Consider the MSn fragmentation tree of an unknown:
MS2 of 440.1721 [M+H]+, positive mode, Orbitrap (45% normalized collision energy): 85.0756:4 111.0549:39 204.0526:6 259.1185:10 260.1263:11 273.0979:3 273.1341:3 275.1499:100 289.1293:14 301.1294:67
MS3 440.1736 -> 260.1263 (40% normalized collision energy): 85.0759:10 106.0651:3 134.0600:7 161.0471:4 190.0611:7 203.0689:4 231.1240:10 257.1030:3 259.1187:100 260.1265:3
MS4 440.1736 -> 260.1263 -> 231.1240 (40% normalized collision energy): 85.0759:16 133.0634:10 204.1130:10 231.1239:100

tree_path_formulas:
C22H23FN5O4+ -(C9H7FNO2)-> C13H16N4O2+ -(CHO)-> C12H15N4O+
{"formula": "C22H22FN5O4", "smiles": "CCCc1nc2c3cc(OC)c(OC)cc3n(CC(=O)Nc3ccc(F)cc3)c(=O)n2n1"}
